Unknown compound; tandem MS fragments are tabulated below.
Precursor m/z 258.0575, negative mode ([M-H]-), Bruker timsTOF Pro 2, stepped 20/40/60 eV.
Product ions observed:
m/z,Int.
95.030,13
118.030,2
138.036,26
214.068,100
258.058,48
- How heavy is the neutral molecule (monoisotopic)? 259.0645
- The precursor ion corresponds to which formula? C14H9FNO3-
- Annotate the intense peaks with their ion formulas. 214.068 C13H9FNO-, 138.036 C7H5FNO-, 95.030 C6H4F-
- What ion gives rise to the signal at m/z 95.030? C6H4F-
- Losses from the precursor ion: CO2 (carbon dioxide) to 214.068
- Give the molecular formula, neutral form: C14H10FNO3
- Rings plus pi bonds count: 10
- Annotated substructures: carboxylic acid, amide, benzene ring, aryl fluoride
- Compound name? 3-(4-fluorobenzamido)benzoic acid
- Candidate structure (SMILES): c1cc(C(=O)Nc2cccc(C(=O)O)c2)ccc1F
